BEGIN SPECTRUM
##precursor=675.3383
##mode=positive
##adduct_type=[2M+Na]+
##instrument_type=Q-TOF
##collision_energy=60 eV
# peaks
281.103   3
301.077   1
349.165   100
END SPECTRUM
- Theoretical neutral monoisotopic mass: 326.1743
- Proposed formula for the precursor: C36H44N8NaO4+
- Formula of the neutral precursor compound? C18H22N4O2
- Double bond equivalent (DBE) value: 10
- What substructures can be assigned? amide; benzene ring
- Write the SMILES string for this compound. c1ncn(-c2cccc(OCC(=O)N(C3CC3)C(C)C3CC3)c2)n1
